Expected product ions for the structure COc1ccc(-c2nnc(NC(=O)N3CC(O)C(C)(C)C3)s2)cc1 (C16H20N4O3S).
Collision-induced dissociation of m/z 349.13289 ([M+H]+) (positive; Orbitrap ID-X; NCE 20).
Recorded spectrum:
- over 30%: 116.10677 [C6H14NO+],142.08602 [C7H12NO2+],234.03300 [C10H8N3O2S+],349.13216 [C16H21N4O3S+]
- 5 to 30%: 98.09622 [C6H12N+],208.05380 [C9H10N3OS+]
- up to 5%: 81.06971 [C6H9+]
